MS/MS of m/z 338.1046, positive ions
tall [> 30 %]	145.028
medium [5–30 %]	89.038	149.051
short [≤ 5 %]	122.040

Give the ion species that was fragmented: [M+H]+. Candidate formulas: C17H12FN5O2 (-0.5 ppm), C19H16ClN3O (-2.6 ppm), C12H12F5N5O (+3.3 ppm); 38 CHNOPSFCl formulas within 5 ppm. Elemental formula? C17H12FN5O2. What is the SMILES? O=C(NCc1nnnn1-c1ccc(F)cc1)c1cc2ccccc2o1. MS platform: Orbitrap ID-X. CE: NCE 60.
